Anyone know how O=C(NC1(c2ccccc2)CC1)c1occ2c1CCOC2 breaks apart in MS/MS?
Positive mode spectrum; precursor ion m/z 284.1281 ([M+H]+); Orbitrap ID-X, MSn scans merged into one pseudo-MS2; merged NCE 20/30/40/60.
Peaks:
"ProductMz","INTENSITY"
"151.0390","100"
"65.0385","72"
"121.0284","69"
"93.0334","20"
"284.1284","6"
"67.0178","5"
"53.0386","4"
"135.0803","2"
